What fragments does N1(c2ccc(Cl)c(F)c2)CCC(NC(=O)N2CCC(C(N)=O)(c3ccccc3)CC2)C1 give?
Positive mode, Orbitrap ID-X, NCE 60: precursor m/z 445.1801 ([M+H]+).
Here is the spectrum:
56.049 400 C3H6N+
73.039 375 C2H5N2O+
131.085 274 C10H11+
143.085 319 C11H11+
156.001 278 C7H4ClFN+
160.112 600 C11H14N+
196.032 219 C10H8ClFN+
198.048 999 C10H10ClFN+
